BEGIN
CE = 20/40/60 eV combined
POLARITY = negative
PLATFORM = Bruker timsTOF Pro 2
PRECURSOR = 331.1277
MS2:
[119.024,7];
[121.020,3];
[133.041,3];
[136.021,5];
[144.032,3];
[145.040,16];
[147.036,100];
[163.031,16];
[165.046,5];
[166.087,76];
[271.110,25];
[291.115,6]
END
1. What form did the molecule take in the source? [M-H]-
2. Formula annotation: C15H19F3N2O3
3. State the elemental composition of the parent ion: C15H18F3N2O3-
4. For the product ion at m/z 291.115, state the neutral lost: F2H2
5. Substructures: amide, pyridine, trifluoromethyl
6. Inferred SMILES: CC1OCCCC1C(=O)NCc1ccncc1OCC(F)(F)F
7. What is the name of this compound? (2S,3S)-2-methyl-N-{[3-(2,2,2-trifluoroethoxy)pyridin-4-yl]methyl}oxane-3-carboxamide
